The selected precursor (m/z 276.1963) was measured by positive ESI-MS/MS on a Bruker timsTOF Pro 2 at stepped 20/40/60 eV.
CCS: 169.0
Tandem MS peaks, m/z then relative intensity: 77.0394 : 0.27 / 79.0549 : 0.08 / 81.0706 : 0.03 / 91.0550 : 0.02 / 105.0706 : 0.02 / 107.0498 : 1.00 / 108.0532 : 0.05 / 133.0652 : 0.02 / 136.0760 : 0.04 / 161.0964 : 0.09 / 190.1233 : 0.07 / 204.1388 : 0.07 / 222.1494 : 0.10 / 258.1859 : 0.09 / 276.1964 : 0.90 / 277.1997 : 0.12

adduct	[M+H]+
neutral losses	H2O (water) to 258.1859
formula	C17H25NO2
groups	phenol, alcohol, tertiary amine, benzene ring
smiles	Oc1cccc(CN(CC2CC2)CC(O)C2CCC2)c1
